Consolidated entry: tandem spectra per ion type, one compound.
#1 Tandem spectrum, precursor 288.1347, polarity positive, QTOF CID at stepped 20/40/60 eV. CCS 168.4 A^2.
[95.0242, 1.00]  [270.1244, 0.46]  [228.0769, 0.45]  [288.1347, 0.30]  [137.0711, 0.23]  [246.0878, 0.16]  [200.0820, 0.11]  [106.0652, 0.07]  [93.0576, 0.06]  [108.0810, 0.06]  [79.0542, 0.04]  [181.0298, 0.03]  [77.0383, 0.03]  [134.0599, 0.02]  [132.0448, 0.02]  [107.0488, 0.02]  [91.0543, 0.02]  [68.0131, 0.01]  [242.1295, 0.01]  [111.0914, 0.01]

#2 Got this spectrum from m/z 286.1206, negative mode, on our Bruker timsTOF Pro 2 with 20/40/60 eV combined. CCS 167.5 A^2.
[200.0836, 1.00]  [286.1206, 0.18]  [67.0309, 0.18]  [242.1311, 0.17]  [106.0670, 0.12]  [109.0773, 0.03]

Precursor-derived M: 287.1274 from 288.1347 as [M+H]+, 287.1279 from 286.1206 as [M-H]-.
1. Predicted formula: C15H17N3O3
2. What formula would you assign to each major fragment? from the [M-H]- precursor, 242.1311 C14H16N3O-; 200.0836 C11H10N3O-; 106.0670 C7H8N-; 67.0309 C3H3N2-
3. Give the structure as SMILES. Cc1ccc(NC(=O)c2cnn(C(C)C)c2)cc1C(=O)O
